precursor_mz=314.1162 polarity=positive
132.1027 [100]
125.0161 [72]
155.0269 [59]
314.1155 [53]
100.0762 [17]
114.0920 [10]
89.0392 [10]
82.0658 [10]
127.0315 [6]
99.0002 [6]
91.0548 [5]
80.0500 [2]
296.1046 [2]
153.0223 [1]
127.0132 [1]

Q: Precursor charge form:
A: [M+H]+
Q: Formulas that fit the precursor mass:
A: C15H20ClNO4 (+2.7 ppm), C11H18F3N3O2S (+5.6 ppm), C14H17F2N3OS (+9.2 ppm); 44 CHNOPSFCl formulas within 10 ppm
Q: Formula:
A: C15H20ClNO4
Q: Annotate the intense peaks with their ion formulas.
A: 155.0269 C8H8ClO+; 132.1027 C6H14NO2+; 125.0161 C7H6Cl+; 114.0920 C6H12NO+; 100.0762 C5H10NO+
Q: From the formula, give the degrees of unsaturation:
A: 6
Q: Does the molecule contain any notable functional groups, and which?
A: amide; alcohol; methoxy; benzene ring; pyrrolidine; aryl chloride
Q: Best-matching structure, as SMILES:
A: N1(C(=O)Cc2cc(Cl)ccc2OC)CC(OC)CC1CO
Q: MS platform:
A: Bruker timsTOF Pro 2
Q: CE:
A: stepped 20/40/60 eV
Q: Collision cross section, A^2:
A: 169.5
